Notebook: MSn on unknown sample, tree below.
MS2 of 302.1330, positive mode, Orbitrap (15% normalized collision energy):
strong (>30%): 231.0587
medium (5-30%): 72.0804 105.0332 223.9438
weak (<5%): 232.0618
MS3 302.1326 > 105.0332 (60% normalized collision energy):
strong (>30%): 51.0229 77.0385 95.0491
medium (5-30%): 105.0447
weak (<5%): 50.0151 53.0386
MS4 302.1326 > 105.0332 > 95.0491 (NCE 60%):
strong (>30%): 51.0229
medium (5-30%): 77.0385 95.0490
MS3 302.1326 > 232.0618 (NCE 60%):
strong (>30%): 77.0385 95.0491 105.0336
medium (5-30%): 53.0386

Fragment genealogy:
C16H20N3OS+ -(C9H15N3S)-> C7H5O+
Question: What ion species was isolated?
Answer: [M+H]+
Question: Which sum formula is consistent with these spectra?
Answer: C16H19N3OS
Question: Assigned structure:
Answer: N1(Cc2sc(NC(=O)c3ccccc3)nc2C)CCCC1
